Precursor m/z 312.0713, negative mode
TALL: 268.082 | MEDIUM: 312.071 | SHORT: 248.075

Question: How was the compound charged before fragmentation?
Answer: [M-H]-
Question: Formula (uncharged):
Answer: C14H16FNO4S
Question: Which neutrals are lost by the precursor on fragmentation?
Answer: CO2 (carbon dioxide) to 268.082
Question: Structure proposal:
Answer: O=C(O)c1ccc(S(=O)(=O)N2CC3CCCC3C2)c(F)c1
Question: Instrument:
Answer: Bruker timsTOF Pro 2
Question: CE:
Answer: 20 eV
Question: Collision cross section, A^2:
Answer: 174.2
